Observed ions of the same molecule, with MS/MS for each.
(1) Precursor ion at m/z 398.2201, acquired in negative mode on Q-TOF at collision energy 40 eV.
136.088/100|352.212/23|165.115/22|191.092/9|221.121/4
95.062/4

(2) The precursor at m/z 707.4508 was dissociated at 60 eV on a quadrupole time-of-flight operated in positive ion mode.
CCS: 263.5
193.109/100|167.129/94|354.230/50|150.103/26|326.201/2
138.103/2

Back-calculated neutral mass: 353.2219 from 398.2201 as [M+HCOO]-; 353.2218 from 707.4508 as [2M+H]+.
{"formula": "C20H27N5O", "fragments": "from the [2M+H]+ precursor, 354.230 C20H28N5O+; 193.109 C9H13N4O+; 167.129 C8H15N4+; 150.103 C8H12N3+", "smiles": "C1CCC1(CNC(=O)NCc1nnc2n1CCCCC2)c1ccccc1"}
